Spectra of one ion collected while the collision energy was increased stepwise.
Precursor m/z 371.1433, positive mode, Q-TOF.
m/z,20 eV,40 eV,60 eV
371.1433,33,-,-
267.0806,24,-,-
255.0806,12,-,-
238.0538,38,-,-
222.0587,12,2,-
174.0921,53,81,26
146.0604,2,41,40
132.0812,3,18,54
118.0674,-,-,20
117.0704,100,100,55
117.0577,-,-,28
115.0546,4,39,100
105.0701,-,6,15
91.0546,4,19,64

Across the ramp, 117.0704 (C9H9+) is the base peak at the low end and 115.0546 (C9H7+) at the high end.
How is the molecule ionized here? [M+H]+
List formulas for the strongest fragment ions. 238.0538 C11H12NO3S+; 222.0587 C11H12NO2S+; 174.0921 C11H12NO+; 146.0604 C9H8NO+; 132.0812 C9H10N+; 117.0704 C9H9+; 117.0577 C8H7N+; 115.0546 C9H7+
Which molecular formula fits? C20H22N2O3S
Tentative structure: CC(=O)N1CCCc2ccc(S(=O)(=O)NCC3Cc4ccccc43)cc21
